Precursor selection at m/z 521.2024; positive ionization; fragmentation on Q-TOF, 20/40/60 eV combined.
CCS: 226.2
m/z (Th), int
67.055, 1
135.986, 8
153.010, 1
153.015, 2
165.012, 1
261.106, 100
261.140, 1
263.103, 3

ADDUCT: [2M+H]+
FORMULA: C14H16N2OS
FRAGMENTS: 261.106 C14H17N2OS+; 135.986 C6H2NOS+
RDBE: 8
NAME: 2-(octahydro-1H-isoindole-2-carbonyl)thiophene-3-carbonitrile
SMILES: N#Cc1ccsc1C(=O)N1CC2CCCCC2C1
